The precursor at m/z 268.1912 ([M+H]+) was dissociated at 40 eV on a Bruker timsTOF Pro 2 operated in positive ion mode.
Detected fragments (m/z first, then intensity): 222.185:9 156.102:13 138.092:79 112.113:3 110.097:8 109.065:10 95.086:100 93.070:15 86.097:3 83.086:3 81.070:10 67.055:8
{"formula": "C15H25NO3", "name": "2,2-diethyl-4-{octahydrocyclopenta[b]pyrrol-1-yl}-4-oxobutanoic acid", "smiles": "CCC(CC)(CC(=O)N1CCC2CCCC21)C(=O)O"}
